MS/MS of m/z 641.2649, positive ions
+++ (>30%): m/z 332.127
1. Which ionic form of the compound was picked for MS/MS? [2M+Na]+
2. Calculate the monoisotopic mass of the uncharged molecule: 309.1376
3. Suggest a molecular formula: C16H20FNO4
4. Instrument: Bruker timsTOF Pro 2
5. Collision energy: 40 eV
6. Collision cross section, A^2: 234.7
